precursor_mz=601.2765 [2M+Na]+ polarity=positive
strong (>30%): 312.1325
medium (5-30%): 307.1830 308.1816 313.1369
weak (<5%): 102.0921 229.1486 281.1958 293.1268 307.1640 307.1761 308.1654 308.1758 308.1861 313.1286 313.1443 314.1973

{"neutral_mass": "289.1426", "formula": "C15H19N3O3", "groups": "amide; lactam; pyridine", "smiles": "Cc1ccc(C(=O)NC2CCC(=O)NC23CCC3)c(=O)[nH]1", "name": "6-methyl-2-oxo-N-{6-oxo-5-azaspiro[3.5]nonan-9-yl}-1,2-dihydropyridine-3-carboxamide", "instrument": "Bruker timsTOF Pro 2", "collision_energy": "20 eV", "ccs": "243.3"}
